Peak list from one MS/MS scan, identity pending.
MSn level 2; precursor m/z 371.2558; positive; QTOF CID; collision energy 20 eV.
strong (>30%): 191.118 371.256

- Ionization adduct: [M+H]+
- Molecular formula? C20H30N6O
- Deduced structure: CCCN(CC)c1ccc(C(=O)N2CCC(c3n[nH]c(CC)n3)CC2)cn1
